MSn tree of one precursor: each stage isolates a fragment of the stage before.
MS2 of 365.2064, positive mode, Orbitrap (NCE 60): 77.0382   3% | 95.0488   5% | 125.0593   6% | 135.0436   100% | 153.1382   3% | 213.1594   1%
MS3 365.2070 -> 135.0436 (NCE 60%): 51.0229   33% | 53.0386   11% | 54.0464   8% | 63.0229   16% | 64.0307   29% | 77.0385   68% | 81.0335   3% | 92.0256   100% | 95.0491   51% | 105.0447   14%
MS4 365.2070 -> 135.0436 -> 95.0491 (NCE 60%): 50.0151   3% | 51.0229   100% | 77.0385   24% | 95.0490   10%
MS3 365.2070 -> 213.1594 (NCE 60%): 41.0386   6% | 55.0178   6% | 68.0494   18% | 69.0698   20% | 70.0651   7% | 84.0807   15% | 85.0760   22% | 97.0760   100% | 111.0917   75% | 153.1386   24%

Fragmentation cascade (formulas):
C19H29N2O5+ -(C11H22N2O3)-> C8H7O2+ -(C2O)-> C6H7O+
C19H29N2O5+ -(C8H8O3)-> C11H21N2O2+
Q: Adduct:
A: [M+H]+
Q: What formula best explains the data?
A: C19H28N2O5
Q: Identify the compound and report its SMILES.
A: COC(=O)C(CC(C)C)NC(=O)CCCNC(=O)c1ccc(OC)cc1
Q: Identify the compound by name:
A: methyl N-(4-(((4-methoxyphenyl)carbonyl)amino)butanoyl)leucinate
